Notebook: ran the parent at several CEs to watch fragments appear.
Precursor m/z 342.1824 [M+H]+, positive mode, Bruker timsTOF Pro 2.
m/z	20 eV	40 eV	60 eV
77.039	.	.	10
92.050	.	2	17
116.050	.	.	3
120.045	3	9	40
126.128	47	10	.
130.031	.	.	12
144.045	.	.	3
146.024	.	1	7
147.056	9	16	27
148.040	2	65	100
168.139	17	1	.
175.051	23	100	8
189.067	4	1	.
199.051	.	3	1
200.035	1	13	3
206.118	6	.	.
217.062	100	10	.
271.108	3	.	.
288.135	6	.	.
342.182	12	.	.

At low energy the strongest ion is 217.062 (C11H9N2O3+), but at high energy 148.040 (C8H6NO2+) outgrows it.
- From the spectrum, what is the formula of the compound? C19H23N3O3
- Identify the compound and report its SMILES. O=C1NC(CC(=O)N(C2CCC2)C2CCC2)C(=O)Nc2ccccc21
